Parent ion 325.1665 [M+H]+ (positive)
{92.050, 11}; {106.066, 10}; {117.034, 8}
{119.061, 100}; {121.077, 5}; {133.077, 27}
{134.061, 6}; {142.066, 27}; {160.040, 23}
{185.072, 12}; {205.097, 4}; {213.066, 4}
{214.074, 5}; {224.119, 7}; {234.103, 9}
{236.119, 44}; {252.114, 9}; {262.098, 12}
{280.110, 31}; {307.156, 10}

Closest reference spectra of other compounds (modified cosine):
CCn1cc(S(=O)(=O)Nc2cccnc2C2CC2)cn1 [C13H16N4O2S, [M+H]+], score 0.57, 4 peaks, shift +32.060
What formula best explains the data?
C18H20N4O2
What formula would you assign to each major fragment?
280.110 C16H14N3O2+; 262.098 C16H12N3O+; 236.119 C15H14N3+; 185.072 C11H9N2O+; 160.040 C9H6NO2+; 142.066 C10H8N+; 133.077 C8H9N2+; 119.061 C7H7N2+
2D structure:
CCNC(=O)c1ccc(C)c(NC(=O)c2ccnc(C3CC3)n2)c1
Which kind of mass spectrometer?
Bruker timsTOF Pro 2
Which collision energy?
40 eV
CCS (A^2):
186.2
